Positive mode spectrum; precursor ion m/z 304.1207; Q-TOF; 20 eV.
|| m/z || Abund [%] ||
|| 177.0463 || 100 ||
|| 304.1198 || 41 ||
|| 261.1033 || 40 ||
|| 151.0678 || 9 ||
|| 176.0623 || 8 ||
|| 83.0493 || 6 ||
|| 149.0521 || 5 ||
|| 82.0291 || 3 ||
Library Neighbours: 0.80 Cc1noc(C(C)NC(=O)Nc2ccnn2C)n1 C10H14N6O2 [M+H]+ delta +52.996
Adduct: [M+H]+
Formula: C14H14FN5O2
Rdbe: 10
Groups: amide, benzene ring, morpholine, aryl fluoride
Smiles: Cc1nnnn1-c1ccc(C(=O)N2C3COCC2C3)c(F)c1
